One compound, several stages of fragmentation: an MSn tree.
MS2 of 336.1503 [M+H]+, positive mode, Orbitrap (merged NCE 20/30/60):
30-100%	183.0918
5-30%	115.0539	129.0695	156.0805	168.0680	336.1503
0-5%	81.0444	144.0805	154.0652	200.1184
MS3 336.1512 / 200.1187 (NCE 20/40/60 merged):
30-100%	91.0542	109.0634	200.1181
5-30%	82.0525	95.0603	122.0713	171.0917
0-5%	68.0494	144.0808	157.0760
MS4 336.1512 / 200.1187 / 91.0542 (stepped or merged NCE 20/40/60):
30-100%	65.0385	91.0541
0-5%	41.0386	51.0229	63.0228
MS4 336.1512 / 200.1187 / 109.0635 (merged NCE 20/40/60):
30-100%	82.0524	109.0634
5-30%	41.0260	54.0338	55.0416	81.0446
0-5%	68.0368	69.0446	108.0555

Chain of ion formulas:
C20H19FN3O+, minus C8H5FO gives C12H14N3+, minus C5H7N3 gives C7H7+
C20H19FN3O+, minus C8H5FO gives C12H14N3+, minus C7H7 gives C5H7N3+
Formula	C20H18FN3O
Smiles	O=C(Cc1ccccc1F)N1CCc2[nH]cnc2C1c1ccccc1
Name	2-(2-FLUOROPHENYL)-1-{4-PHENYL-1H,4H,5H,6H,7H-IMIDAZO[4,5-C]PYRIDIN-5-YL}ETHAN-1-ONE
